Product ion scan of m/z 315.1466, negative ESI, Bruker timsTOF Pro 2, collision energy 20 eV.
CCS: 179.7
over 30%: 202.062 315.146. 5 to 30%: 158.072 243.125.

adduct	[M-H]-
neutral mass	316.1535
formula	C16H20N4O3
smiles	Cc1nc(-c2cccc(C(=O)OC(C)C(=O)NC(C)C)c2)n[nH]1
